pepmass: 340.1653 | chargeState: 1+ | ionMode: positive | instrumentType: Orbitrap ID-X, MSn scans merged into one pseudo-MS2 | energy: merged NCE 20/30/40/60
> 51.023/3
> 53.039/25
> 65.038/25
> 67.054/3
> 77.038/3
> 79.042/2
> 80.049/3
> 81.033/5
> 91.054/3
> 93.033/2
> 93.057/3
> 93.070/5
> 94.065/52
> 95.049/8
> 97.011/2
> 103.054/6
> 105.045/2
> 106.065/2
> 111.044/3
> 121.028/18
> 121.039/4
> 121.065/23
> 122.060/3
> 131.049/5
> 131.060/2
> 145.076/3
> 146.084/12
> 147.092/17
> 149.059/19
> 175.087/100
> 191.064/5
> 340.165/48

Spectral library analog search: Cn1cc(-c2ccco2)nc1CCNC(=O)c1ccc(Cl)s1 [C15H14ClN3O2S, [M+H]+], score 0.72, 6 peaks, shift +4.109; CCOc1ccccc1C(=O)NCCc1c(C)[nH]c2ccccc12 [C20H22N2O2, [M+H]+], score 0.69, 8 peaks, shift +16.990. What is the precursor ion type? [M+H]+. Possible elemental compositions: C19H21N3O3 (-0.8 ppm), C15H25F3NO2P (+1.5 ppm), C16H22FN3O4 (-4.2 ppm); 21 CHNOPSFCl formulas within 5 ppm. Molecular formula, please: C19H21N3O3. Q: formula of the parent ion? C19H22N3O3+. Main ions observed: 175.087 C10H11N2O+, 149.059 C9H9O2+, 121.065 C8H9O+, 94.065 C6H8N+, 65.038 C5H5+. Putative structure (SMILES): CCOc1ccccc1C(=O)NCCc1nc(-c2ccco2)cn1C.
